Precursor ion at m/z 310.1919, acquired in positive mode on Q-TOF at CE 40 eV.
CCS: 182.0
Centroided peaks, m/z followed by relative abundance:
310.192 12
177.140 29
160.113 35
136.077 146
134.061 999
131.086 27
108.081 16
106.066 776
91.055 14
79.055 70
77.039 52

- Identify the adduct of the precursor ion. [M+H]+
- What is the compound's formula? C19H23N3O
- Please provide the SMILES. Cc1ccc(C(=O)N2CC(CN)C(c3ccccc3)C2)c(C)n1
